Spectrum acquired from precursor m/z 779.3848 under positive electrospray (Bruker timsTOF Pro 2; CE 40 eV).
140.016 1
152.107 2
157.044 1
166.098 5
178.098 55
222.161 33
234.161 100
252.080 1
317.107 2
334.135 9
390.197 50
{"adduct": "[2M+H]+", "formula": "C19H27N5O2S", "fragments": "234.161 C13H20N3O+, 222.161 C12H20N3O+, 178.098 C9H12N3O+, 166.098 C8H12N3O+", "smiles": "CCc1ncc(C(=O)NCC2CC(=O)N(C(C)(C)C)C2c2cnn(C)c2)s1"}
